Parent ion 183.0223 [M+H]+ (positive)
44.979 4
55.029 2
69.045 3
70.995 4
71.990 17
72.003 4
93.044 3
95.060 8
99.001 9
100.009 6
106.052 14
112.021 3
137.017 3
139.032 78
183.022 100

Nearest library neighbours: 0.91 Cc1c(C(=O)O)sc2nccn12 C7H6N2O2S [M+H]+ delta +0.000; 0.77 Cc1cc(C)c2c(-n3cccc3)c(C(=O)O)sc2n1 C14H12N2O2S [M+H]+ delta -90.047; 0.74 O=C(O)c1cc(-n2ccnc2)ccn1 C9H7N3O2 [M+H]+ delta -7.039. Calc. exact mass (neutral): 182.0150. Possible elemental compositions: C7H6N2O2S (+0.1 ppm), C6H8ClFO3 (+2.3 ppm), C7H3F5 (-2.6 ppm), C5H8FO4P (+3.3 ppm). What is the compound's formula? C7H6N2O2S. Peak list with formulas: 139.032 C6H7N2S+. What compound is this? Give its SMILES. Cc1csc2ncc(C(=O)O)n12. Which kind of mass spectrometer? Orbitrap ID-X, MSn scans merged into one pseudo-MS2. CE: stepped or merged NCE 20/40/45/60.
